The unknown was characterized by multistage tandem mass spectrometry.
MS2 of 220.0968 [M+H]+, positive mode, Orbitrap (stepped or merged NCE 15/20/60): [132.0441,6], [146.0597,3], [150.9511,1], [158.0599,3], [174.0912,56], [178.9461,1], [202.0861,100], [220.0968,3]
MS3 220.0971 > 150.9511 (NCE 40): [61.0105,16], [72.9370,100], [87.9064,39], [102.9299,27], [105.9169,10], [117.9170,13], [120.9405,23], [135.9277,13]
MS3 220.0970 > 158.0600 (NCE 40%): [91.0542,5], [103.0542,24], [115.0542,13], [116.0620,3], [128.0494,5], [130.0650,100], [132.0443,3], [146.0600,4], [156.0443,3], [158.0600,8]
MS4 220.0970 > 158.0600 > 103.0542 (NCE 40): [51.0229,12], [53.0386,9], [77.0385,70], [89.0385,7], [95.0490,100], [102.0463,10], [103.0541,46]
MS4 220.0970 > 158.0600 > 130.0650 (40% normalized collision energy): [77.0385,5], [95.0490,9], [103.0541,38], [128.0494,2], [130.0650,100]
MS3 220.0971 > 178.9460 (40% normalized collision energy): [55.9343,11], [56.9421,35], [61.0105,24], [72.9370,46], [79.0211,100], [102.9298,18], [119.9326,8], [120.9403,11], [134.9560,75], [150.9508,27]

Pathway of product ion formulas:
C12H14NO3+ -(C2H6O2)-> C10H8NO+ -(C2HNO)-> C8H7+
C12H14NO3+ -(C2H6O2)-> C10H8NO+ -(CO)-> C9H8N+
Elemental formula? C12H13NO3. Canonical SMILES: O=C(O)CCC1Cc2ccccc2NC1=O. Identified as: 3-(2-oxo-1,2,3,4-tetrahydroquinolin-3-yl)propanoic acid.
